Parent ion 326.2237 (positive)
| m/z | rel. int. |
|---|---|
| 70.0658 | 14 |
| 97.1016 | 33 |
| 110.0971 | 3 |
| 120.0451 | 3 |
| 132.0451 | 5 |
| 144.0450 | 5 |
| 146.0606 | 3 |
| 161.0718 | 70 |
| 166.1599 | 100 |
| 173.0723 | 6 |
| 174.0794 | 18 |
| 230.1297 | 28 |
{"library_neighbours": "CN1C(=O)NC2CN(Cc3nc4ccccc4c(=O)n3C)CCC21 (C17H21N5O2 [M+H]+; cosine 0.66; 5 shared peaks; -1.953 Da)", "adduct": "[M+H]+", "neutral_mass": "325.2154", "formula": "C20H27N3O", "fragments": "230.1297 C13H16N3O+, 174.0794 C10H10N2O+, 166.1599 C11H20N+, 161.0718 C9H9N2O+, 97.1016 C7H13+", "smiles": "CC1CCC(N(Cc2nc3ccccc3c(=O)n2C)C2CC2)CC1", "instrument": "Bruker timsTOF Pro 2", "collision_energy": "40 eV", "ccs": "183.3"}
